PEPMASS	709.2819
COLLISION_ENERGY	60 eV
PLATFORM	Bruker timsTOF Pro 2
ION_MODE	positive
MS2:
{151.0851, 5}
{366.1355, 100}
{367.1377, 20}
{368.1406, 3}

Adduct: [2M+Na]+
Formula: C14H19F2N5O3
